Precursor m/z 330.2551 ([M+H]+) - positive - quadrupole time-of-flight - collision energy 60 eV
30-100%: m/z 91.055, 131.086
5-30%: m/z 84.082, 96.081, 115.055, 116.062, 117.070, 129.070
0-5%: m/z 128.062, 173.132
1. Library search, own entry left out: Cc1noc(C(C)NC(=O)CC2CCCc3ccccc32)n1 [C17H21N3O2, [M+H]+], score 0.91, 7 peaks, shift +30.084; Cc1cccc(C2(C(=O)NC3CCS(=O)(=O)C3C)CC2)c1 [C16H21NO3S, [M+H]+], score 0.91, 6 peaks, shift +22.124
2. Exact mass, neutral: 329.2467
3. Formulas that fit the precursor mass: C18H36NO2P (-1.6 ppm), C19H36ClNO (-2.2 ppm), C20H31N3O (+3.4 ppm), C10H29F2N9O (+4.6 ppm), C13H28FN9 (+8.1 ppm); 8 CHNOPSFCl formulas within 10 ppm
4. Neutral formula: C20H31N3O
5. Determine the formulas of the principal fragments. 131.086 C10H11+, 129.070 C10H9+, 117.070 C9H9+, 116.062 C9H8+, 115.055 C9H7+, 96.081 C6H10N+, 91.055 C7H7+, 84.082 C5H10N+
6. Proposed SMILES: CC(C)c1ccc2c(c1)C(NC1CCN(CC(N)=O)CC1)CCC2
